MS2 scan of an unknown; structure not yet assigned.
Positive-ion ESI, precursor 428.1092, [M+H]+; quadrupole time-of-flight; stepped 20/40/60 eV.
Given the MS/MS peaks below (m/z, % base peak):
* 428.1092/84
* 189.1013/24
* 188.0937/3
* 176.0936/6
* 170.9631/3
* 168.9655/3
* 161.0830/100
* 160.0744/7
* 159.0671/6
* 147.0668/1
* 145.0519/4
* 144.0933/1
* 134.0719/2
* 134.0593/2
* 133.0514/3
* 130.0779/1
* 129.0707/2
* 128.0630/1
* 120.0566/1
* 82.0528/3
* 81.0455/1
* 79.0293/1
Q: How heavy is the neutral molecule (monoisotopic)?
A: 427.1008
Q: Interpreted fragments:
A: 176.0936 C8H10N5+, 161.0830 C8H9N4+, 159.0671 C8H7N4+, 145.0519 C7H5N4+
Q: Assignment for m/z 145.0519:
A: C7H5N4+
Q: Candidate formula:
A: C20H22BrN5O
Q: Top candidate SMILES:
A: Brc1cccc(C2(CNc3ccc4nnc(C5CC5)n4n3)CCOCC2)c1
Q: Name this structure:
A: N-{[4-(3-bromophenyl)oxan-4-yl]methyl}-3-cyclopropyl-[1,2,4]triazolo[4,3-b]pyridazin-6-amine
